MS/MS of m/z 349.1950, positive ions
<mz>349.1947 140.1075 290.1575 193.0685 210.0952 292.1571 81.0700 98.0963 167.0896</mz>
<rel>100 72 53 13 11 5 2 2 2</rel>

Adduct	[M+H]+
Candidate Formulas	C19H28N2O2S (+1.6 ppm), C16H26F6O (-3.0 ppm), C16H26F2N2O4 (+4.8 ppm); 43 CHNOPSFCl formulas within 10 ppm
Formula	C19H28N2O2S
Rdbe	7
Name	5-cyclohexyl-N-(4-acetamidocyclohexyl)thiophene-3-carboxamide
Smiles	CC(=O)NC1CCC(NC(=O)c2csc(C3CCCCC3)c2)CC1
Instrument	Bruker timsTOF Pro 2
Collision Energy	20 eV
Ccs	199.1
